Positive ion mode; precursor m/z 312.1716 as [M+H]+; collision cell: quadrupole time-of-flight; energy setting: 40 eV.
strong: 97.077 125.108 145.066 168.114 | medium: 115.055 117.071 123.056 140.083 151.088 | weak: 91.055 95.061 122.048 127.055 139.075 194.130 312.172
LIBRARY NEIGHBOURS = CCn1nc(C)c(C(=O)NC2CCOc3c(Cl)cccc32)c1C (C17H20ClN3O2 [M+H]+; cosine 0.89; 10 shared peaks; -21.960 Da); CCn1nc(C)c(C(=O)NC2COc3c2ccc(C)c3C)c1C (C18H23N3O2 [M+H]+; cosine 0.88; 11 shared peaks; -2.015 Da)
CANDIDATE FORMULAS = C13H24F3N3S (+0.1 ppm), C10H23ClFN7O (+2.1 ppm), C18H21N3O2 (+3.0 ppm), C10H26ClN7S (-5.0 ppm), C15H25N3O2S (-7.8 ppm); 26 CHNOPSFCl formulas within 10 ppm
FORMULA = C18H21N3O2
PRECURSOR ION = C18H22N3O2+
FRAGMENTS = 168.114 C8H14N3O+; 151.088 C8H11N2O+; 145.066 C10H9O+; 125.108 C7H13N2+; 123.056 C6H7N2O+; 117.071 C9H9+; 115.055 C9H7+; 97.077 C5H9N2+
SMILES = CCn1nc(C)c(C(=O)NC(C)c2cc3ccccc3o2)c1C
